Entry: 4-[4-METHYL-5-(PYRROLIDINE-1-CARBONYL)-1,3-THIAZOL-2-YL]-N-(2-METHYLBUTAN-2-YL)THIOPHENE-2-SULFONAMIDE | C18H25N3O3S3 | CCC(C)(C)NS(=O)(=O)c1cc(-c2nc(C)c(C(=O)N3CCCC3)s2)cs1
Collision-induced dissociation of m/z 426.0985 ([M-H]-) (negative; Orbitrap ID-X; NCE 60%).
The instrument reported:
>30%	277.0472
5-30%	56.9800, 139.9632, 140.9709, 291.0504
<5%	107.9912, 205.9737, 251.0316
